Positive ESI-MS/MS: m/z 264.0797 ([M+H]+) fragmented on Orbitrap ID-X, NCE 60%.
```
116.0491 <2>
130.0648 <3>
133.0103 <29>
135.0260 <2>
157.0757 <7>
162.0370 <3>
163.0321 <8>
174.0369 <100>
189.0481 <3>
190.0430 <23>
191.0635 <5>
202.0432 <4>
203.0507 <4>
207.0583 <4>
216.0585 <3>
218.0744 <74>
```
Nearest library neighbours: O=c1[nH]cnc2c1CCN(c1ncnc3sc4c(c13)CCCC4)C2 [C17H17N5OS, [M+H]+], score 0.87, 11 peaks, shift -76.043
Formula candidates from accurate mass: C12H13N3O2S (-1.6 ppm), C9H11F2N3O4 (+2.5 ppm), C6H16Cl2FN5O (+3.2 ppm), C12H10F5N (-3.5 ppm); 17 CHNOPSFCl formulas within 5 ppm
Formula: C12H13N3O2S
Structure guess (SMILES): O=C(O)CNc1ncnc2sc3c(c12)CCCC3
